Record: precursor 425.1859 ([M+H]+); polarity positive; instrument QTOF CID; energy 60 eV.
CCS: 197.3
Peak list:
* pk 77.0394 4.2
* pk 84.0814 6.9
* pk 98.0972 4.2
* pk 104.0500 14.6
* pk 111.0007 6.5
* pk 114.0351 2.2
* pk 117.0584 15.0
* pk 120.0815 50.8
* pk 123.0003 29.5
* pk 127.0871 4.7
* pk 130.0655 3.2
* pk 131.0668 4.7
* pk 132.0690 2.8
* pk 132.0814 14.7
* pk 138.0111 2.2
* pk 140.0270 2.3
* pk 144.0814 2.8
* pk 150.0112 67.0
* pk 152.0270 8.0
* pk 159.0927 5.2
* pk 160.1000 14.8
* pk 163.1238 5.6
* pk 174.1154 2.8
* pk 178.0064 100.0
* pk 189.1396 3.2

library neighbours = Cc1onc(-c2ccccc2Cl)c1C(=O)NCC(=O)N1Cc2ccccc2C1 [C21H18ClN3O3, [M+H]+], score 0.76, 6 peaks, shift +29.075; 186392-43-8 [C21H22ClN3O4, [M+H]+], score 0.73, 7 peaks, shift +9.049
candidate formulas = C22H25ClN6O (+1.9 ppm), C18H30ClF5O3 (-4.1 ppm), C16H29ClF4N2O4 (+8.1 ppm); 161 CHNOPSFCl formulas within 10 ppm
formula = C22H25ClN6O
groups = amide; tertiary amine; aniline nitrogen; benzene ring; piperazine; aryl chloride
smiles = CC(CNC(=O)c1cnnn1-c1ccccc1Cl)N1CCN(c2ccccc2)CC1
name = 1-(2-chlorophenyl)-N-[2-(4-phenylpiperazin-1-yl)propyl]-1H-1,2,3-triazole-5-carboxamide
